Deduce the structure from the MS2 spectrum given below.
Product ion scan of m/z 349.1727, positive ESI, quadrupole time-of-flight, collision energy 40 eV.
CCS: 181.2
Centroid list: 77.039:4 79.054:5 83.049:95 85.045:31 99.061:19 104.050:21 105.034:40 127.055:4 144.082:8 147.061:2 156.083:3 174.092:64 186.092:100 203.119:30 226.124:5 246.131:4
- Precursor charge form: [M+H]+
- Write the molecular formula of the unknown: C19H22F2N2O2
- Propose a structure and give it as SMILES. C1CC(F)(F)CC1CC(=O)NCCc1nc(-c2ccccc2)oc1C
- What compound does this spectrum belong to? 2-(3,3-difluorocyclopentyl)-N-[2-(5-methyl-2-phenyl-1,3-oxazol-4-yl)ethyl]acetamide
